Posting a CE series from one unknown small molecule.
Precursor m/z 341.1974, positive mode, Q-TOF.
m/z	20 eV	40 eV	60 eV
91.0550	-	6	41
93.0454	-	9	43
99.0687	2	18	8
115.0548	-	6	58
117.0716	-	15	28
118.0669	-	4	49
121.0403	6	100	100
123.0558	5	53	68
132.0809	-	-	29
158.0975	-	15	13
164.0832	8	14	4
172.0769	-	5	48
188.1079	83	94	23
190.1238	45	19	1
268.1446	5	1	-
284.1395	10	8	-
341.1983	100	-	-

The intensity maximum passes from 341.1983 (C19H25N4O2+) at low energy to 121.0403 (C6H5N2O+) at high energy.
Ion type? [M+H]+. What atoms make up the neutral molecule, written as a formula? C19H24N4O2. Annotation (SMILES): N1(C)CCOC(CN(C)C(=O)c2ccnnc2C)C1c1ccccc1.
